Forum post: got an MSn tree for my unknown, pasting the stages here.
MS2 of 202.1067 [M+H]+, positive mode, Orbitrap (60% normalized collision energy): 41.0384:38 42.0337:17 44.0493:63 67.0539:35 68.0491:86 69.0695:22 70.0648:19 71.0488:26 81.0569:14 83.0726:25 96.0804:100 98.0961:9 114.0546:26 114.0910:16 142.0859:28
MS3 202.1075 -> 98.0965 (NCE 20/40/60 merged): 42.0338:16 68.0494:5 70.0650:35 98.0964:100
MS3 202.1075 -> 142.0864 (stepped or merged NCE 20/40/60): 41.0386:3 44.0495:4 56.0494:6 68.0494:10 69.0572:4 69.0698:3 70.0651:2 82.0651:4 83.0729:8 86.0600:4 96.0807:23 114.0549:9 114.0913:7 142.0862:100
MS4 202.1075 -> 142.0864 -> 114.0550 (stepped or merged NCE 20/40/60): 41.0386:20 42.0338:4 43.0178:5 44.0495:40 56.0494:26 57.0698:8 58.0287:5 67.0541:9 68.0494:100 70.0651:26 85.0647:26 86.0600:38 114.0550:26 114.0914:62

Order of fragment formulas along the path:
C9H16NO4+ -(C3H4O4)-> C6H12N+
C9H16NO4+ -(C2H4O2)-> C7H12NO2+ -(C2H4)-> C5H8NO2+
Formula	C9H15NO4
Smiles	COC1CCCCN(CC(=O)O)C1=O
